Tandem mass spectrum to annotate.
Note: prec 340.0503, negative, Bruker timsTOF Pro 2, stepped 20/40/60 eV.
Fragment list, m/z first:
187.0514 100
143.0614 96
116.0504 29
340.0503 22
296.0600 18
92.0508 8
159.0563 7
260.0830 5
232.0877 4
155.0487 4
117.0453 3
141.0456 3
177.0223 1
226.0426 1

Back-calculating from [M-H]-, 340.0503 + 1.0073 yields a neutral mass of 341.0576 Da.
Mass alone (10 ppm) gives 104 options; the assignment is C17H12ClN3O3, error +2.5 ppm, RDBE 13.
Here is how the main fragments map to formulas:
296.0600 C16H11ClN3O-, loss of carbon dioxide (CO2)
187.0514 C10H7N2O2-, loss of C7H4ClNO
159.0563 C9H7N2O-, loss of C8H4ClNO2
143.0614 C9H7N2-, loss of C8H4ClNO3
92.0508 C6H6N-, loss of C11H5ClN2O3
Structural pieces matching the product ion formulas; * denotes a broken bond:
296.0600 *c1cc(C(=O)Nc2ccccc2Cl)n(-c2ccccc2)n1
187.0514 *c1cc(C(=O)O)nn1-c1ccccc1
143.0614 *c1cc(*)n(-c2ccccc2)n1
92.0508 *Nc1ccccc1*
Hence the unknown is N(C(=O)c1cc(C(=O)O)nn1-c1ccccc1)c1ccccc1Cl, corresponding to C17H12ClN3O3.
